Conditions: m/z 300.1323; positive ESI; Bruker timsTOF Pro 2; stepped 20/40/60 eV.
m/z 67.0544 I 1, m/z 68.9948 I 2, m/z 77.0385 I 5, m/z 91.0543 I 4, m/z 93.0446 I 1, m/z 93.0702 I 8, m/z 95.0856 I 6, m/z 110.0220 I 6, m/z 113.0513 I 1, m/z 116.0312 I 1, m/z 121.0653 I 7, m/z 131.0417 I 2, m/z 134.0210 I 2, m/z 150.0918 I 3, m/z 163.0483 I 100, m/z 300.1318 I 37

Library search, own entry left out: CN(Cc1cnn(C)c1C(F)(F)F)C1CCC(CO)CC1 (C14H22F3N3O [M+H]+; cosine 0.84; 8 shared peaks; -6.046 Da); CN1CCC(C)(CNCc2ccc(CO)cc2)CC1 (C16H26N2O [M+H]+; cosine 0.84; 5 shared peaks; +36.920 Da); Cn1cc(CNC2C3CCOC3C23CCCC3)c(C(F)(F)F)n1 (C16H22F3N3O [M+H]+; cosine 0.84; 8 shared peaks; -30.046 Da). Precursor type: [M+H-NH3]+. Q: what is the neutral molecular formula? C14H19F3N4O. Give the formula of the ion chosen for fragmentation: C14H17F3N3O+. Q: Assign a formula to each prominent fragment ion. 163.0483 C6H6F3N2+, 121.0653 C8H9O+, 95.0856 C7H11+, 93.0702 C7H9+, 91.0543 C7H7+, 77.0385 C6H5+. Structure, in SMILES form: Cn1nc(C(F)(F)F)cc1CNC(=O)C1CC2CC(N)C2C1.
